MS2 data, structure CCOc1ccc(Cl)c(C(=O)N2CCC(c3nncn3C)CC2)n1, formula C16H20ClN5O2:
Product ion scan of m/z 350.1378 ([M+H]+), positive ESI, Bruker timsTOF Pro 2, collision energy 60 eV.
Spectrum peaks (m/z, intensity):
HIGH	72.9838, 99.9950, 127.9901
MID	82.0652, 84.0555, 150.1024, 167.1292
CCS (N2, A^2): 176.9
